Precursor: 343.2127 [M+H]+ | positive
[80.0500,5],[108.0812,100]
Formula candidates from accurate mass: C19H26N4O2 (-0.4 ppm), C13H31ClN4O4 (+6.0 ppm), C12H31N4O5P (+6.5 ppm); 32 CHNOPSFCl formulas within 10 ppm
Formula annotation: C19H26N4O2
Formula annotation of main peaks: 108.0812 C7H10N+; 80.0500 C5H6N+
Please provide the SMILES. CCn1ccc(CN(C)CC(=O)Nc2ccc(C(=O)N(C)C)cc2)c1
Instrument: Bruker timsTOF Pro 2
Collision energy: 40 eV
CCS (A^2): 273.9
